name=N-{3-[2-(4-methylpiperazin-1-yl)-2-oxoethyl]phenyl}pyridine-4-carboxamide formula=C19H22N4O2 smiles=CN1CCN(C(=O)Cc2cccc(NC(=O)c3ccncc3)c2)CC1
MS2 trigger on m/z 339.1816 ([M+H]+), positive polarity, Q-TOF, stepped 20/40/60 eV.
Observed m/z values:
99.0923	0.03
101.1081	0.38
106.0292	0.05
183.0706	0.10
211.0874	0.21
282.1245	0.02
296.1405	0.12
339.1825	1.00
Collision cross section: 180.5
